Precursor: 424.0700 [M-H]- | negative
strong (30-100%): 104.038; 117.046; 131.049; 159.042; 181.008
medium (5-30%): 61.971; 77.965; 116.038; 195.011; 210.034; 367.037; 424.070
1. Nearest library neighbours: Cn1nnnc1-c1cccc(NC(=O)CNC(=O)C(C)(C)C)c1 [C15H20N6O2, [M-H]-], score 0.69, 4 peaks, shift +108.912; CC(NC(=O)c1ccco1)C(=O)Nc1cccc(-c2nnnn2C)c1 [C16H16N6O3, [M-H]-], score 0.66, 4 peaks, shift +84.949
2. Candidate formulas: C17H14F3N5O3S (+0.8 ppm), C14H18ClF6N3OS (+2.2 ppm), C17H17ClF5N3S (+4.9 ppm); 126 CHNOPSFCl formulas within 5 ppm
3. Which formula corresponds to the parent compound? C17H14F3N5O3S
4. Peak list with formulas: 159.042 C8H6F3-, 77.965 NO2S-, 61.971 NOS-
5. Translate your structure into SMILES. Cn1nnnc1-c1cccc(S(=O)(=O)NC(=O)Cc2ccc(C(F)(F)F)cc2)c1
6. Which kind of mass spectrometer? Orbitrap ID-X, MSn scans merged into one pseudo-MS2
7. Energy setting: stepped or merged NCE 20/30/40/45/60
